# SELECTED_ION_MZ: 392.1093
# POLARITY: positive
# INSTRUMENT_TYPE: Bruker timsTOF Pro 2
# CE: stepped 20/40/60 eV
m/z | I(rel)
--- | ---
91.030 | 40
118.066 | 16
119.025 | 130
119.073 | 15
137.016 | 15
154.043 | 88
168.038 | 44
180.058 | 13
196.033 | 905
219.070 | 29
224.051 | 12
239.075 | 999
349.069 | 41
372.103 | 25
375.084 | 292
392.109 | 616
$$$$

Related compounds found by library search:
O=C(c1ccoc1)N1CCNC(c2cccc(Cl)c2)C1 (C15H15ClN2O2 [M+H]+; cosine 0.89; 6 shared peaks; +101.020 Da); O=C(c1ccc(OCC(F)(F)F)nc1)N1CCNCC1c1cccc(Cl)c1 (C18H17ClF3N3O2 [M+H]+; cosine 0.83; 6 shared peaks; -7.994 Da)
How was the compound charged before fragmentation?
[M+H]+
Neutral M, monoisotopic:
391.1011
Give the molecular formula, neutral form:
C18H16ClF2N5O
What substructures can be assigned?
amide, secondary amine, benzene ring, pyridine, piperazine, aryl chloride
Structure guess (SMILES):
O=C(c1ccc2nnc(C(F)F)n2c1)N1CCNC(c2ccccc2Cl)C1
Substance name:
3-(2-chlorophenyl)-1-[3-(difluoromethyl)-[1,2,4]triazolo[4,3-a]pyridine-6-carbonyl]piperazine
